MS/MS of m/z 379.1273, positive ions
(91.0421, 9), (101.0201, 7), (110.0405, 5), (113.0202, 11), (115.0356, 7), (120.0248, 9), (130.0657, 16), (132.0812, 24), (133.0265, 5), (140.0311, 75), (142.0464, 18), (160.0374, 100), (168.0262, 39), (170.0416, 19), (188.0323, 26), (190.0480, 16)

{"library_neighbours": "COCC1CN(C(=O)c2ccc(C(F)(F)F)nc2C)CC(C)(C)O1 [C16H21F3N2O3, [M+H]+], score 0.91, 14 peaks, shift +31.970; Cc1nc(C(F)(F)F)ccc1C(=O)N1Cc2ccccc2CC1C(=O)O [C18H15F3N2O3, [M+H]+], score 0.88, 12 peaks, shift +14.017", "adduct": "[M+H]+", "candidate_formulas": "C12H23ClF3N4O2P (+0.3 ppm), C19H17F3N2O3 (+2.4 ppm), C20H23ClO5 (-8.9 ppm), C16H27Cl2F3S (+9.9 ppm); 137 CHNOPSFCl formulas within 10 ppm", "formula": "C19H17F3N2O3", "smiles": "COC(=O)C1c2ccccc2CCN1C(=O)c1ccc(C(F)(F)F)nc1C", "instrument": "Bruker timsTOF Pro 2", "collision_energy": "60 eV", "ccs": "186.3"}
